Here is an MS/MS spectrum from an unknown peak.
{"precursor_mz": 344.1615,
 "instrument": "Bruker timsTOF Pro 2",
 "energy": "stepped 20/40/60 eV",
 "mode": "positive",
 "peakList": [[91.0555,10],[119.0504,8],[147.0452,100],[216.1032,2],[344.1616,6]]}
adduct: [M+H]+
formula: C18H21N3O4
smiles: CCn1cc(OC2COCC2NC(=O)c2ccc3c(c2)CCO3)cn1
